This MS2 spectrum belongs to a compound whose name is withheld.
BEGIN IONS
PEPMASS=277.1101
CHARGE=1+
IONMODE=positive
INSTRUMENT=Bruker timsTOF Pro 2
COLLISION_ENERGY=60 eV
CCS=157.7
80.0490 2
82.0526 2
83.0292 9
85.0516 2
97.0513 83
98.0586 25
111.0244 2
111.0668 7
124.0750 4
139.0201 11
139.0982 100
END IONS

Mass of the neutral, [M+H]+ basis: 277.1101 - 1.0073 = 276.1028 Da
26 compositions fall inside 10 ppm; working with C13H13FN4O2 (+2.1 ppm; RDBE 9).
Fragments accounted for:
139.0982 C6H11N4+, loss of C7H3FO2
139.0201 C7H4FO2+, loss of C6H10N4
111.0668 C4H7N4+, loss of C9H7FO2
97.0513 C3H5N4+, loss of C10H9FO2
83.0292 C5H4F+, loss of C8H10N4O2
The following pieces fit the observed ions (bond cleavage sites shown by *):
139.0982 *Nc1nnc2n1CCCC2
139.0201 *C(=O)c1c(O)cccc1F
Result: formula C13H13FN4O2, SMILES O=C(Nc1nnc2n1CCCC2)c1c(O)cccc1F
